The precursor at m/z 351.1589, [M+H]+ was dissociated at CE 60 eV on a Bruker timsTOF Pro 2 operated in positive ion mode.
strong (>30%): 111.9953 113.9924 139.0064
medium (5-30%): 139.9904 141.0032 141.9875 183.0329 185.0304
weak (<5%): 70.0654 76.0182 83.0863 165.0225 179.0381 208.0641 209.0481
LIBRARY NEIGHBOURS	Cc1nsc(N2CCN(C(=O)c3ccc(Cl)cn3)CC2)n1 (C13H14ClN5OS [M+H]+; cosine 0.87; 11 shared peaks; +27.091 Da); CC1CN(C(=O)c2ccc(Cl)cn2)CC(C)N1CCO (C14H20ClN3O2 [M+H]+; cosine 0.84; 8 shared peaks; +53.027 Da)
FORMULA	C17H23ClN4O2
RDBE	8
SMILES	O=C(NC1CCCCC1)N1CCN(C(=O)c2cc(Cl)ccn2)CC1
